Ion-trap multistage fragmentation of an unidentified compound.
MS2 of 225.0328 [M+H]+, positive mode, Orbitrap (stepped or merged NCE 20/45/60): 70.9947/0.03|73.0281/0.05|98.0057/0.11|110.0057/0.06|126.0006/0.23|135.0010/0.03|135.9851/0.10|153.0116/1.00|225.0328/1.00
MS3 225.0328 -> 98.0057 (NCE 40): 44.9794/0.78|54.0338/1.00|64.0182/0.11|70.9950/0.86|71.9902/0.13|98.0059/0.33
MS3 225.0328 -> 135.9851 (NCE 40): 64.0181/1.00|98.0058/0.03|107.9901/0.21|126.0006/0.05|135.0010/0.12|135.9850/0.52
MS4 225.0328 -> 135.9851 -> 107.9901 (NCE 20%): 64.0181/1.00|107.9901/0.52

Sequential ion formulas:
C9H9N2O3S+ -(C3H7NO2)-> C6H2NOS+ -(CO)-> C5H2NS+
Formula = C9H8N2O3S
Smiles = c1cc2ncn(CCC(=O)O)c(=O)c2s1
